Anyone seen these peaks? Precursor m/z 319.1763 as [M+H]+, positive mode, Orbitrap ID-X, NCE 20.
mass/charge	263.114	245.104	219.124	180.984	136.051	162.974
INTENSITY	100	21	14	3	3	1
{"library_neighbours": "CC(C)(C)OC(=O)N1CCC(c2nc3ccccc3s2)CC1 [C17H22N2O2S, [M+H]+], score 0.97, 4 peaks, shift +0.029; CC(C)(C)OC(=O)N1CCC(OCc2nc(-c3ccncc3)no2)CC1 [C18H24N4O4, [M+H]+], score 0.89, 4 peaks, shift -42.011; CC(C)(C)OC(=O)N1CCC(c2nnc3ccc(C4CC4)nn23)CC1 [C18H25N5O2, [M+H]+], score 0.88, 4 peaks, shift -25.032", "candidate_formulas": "C14H24F2N4S (+0.2 ppm), C16H22N4O3 (-0.5 ppm), C16H30O2S2 (+0.9 ppm), C15H26O7 (+3.7 ppm), C16H25ClF2N2 (+5.0 ppm); 15 CHNOPSFCl formulas within 5 ppm", "formula": "C16H22N4O3", "fragments": "263.114 C12H15N4O3+; 245.104 C12H13N4O2+; 219.124 C11H15N4O+", "neutral_losses": "C4H8 (butene) to 263.114; C5H8O2 (a Boc group, as isobutene + CO2) to 219.124", "smiles": "C1(n2c(=O)[nH]c3ncccc32)CCN(C(=O)OC(C)(C)C)CC1"}
